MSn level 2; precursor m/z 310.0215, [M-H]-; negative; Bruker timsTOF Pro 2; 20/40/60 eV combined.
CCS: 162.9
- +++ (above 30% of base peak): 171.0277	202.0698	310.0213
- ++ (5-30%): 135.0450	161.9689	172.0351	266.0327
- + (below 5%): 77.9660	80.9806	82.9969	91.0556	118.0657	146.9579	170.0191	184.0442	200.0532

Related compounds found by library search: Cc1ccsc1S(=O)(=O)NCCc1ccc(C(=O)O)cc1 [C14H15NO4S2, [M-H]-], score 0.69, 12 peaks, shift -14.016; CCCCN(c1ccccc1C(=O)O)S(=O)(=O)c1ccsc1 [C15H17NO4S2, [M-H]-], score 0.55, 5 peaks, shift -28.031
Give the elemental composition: C13H13NO4S2
Which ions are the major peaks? 266.0327 C12H12NO2S2-; 184.0442 C8H10NO2S-; 161.9689 C4H4NO2S2-; 135.0450 C8H7O2-; 82.9969 C4H3S-
Identify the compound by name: 3-[2-(thiophene-2-sulfonamido)ethyl]benzoic acid
Assigned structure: s1cccc1S(=O)(=O)NCCc1cccc(C(=O)O)c1
